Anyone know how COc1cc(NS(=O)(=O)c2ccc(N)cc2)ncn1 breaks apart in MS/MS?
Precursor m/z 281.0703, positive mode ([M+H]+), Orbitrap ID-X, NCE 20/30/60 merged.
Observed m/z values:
59.0600 (2)
65.0382 (43)
68.0127 (3)
80.0490 (10)
85.0392 (11)
92.0492 (85) [C6H6N+]
93.0570 (3) [C6H7N+]
108.0441 (64)
110.0597 (14)
124.0501 (2) [C5H6N3O+]
126.0660 (42) [C5H8N3O+]
146.0708 (4)
156.0112 (100) [C6H6NO2S+]
173.0581 (3)
174.0661 (4)
188.0124 (8) [C5H6N3O3S+]
215.0926 (26)
281.0700 (94) [C11H13N4O3S+]
